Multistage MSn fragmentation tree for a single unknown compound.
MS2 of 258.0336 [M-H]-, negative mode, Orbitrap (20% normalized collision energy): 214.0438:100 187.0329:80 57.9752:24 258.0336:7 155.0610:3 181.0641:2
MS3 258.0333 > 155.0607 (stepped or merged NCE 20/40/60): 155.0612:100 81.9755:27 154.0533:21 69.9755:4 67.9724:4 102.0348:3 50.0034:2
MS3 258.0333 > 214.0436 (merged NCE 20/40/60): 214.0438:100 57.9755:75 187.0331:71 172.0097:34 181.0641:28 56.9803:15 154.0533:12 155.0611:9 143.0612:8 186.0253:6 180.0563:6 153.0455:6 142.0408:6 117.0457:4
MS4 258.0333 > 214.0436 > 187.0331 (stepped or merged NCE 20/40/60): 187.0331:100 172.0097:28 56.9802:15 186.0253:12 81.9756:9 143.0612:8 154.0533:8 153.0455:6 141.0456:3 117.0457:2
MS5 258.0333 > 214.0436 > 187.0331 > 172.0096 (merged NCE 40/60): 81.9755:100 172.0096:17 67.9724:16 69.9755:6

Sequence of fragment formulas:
C12H8N3O2S- -(CO2)-> C11H8N3S- -(CHN)-> C10H7N2S- -(CH3)-> C9H4N2S-
{"formula": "C12H9N3O2S", "smiles": "O=C([O-])C[n+]1c(-c2cscn2)[nH]c2ccccc21"}
